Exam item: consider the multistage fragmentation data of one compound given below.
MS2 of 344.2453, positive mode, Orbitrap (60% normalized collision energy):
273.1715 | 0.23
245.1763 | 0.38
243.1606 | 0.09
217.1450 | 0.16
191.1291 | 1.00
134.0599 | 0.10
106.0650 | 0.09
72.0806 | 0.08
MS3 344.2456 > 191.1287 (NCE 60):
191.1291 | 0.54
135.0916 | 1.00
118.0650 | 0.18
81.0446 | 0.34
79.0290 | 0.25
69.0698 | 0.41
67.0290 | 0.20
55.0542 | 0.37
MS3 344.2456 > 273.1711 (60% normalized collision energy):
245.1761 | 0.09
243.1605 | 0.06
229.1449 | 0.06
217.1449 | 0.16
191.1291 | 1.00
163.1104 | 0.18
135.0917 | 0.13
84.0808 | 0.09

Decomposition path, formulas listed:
C19H30N5O+ -(C9H15NO)-> C10H15N4+
C19H30N5O+ -(C4H9N)-> C15H21N4O+
Q: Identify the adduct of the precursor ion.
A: [M+H]+
Q: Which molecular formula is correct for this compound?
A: C19H29N5O
Q: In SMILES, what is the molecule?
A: O=C(C1CCN(c2cc(N3CCCCC3)ncn2)CC1)N1CCCC1
